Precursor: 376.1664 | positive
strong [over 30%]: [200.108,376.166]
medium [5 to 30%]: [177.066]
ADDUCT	[M+H]+
CANDIDATE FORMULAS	C19H22FN3O4 (-0.8 ppm), C22H21N3O3 (+2.2 ppm), C19H22F5NO (-8.1 ppm); 86 CHNOPSFCl formulas within 10 ppm
FORMULA	C22H21N3O3
FRAGMENTS	200.108 C13H14NO+, 177.066 C9H9N2O2+
SMILES	c1(COC(=O)c2cc3ccc(C(C)(C)C)cc3[nH]2)cc(=O)n2ccccc2n1
NAME	{4-oxo-4H-pyrido[1,2-a]pyrimidin-2-yl}methyl 6-tert-butyl-1H-indole-2-carboxylate
INSTRUMENT	Bruker timsTOF Pro 2
COLLISION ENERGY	20 eV
CCS	202.7
